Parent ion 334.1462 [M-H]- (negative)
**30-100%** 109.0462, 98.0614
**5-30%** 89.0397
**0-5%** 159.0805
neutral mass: 335.1533
candidate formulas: C10H24ClF2N5O3 (-0.3 ppm), C18H22FNO4 (+0.6 ppm), C12H24F3NO6 (-6.3 ppm), C18H23ClFN3 (-8.9 ppm); 41 CHNOPSFCl formulas within 10 ppm
formula: C18H22FNO4
fragments: 109.0462 C7H6F-, 98.0614 C5H8NO-, 89.0397 C7H5-
rdbe: 8
name: 1-{4-[(2-fluorophenyl)methyl]-4-hydroxypiperidine-1-carbonyl}cyclobutane-1-carboxylic acid
smiles: O=C(O)C1(C(=O)N2CCC(O)(Cc3ccccc3F)CC2)CCC1
instrument: Bruker timsTOF Pro 2
collision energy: 60 eV
ccs: 178.8
